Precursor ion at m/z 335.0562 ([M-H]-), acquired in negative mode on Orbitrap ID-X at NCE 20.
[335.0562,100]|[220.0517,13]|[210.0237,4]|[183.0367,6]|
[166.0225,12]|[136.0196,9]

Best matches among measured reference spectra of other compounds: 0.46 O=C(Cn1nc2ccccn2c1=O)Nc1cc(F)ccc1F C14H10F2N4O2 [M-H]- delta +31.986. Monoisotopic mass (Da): 336.0646. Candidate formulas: C12H9F5N4O2 (-3.2 ppm), C12H15ClF2N4OS (+3.5 ppm), C20H8N4O2 (-3.7 ppm), C12H14F6O2S (+4.8 ppm), C12H9FN6O5 (+4.9 ppm); 58 CHNOPSFCl formulas within 5 ppm. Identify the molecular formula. C12H9F5N4O2. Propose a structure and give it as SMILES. Cn1c(C(F)(F)F)nn(CC(=O)Nc2cc(F)ccc2F)c1=O.
